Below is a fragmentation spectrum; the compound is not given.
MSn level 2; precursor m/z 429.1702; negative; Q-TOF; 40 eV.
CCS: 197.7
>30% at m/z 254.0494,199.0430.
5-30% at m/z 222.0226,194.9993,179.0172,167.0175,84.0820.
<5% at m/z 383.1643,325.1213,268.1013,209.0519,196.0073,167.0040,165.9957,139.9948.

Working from [M+HCOO]-: M = 429.1702 - 44.9982 = 384.1720 Da.
formula_candidates=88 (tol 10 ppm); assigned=C18H28N2O5S; error=+0.3 ppm; rdbe=6
Fragment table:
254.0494 C11H12NO4S-, loss of C8H17NO3
222.0226 C10H8NO3S-, loss of C9H21NO4
199.0430 C9H11O3S-, loss of C10H18N2O4
196.0073 C8H6NO3S-, loss of C11H23NO4
179.0172 C9H7O2S-, loss of C10H22N2O5
167.0175 C8H7O2S-, loss of C11H22N2O5
84.0820 C5H10N-, loss of C14H19NO7S
Fragment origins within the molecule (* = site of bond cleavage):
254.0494 *C(=O)NCc1ccc(S(=O)(=O)CCOC)cc1
222.0226 *CCS(=O)(=O)c1ccc(CNC(*)=O)cc1
199.0430 *c1ccc(S(=O)(=O)CCOC)cc1
196.0073 *C(=O)NCc1ccc(S(*)(=O)=O)cc1
The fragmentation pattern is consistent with COCCS(=O)(=O)c1ccc(CNC(=O)N2CCC(C)OC(C)C2)cc1, formula C18H28N2O5S.
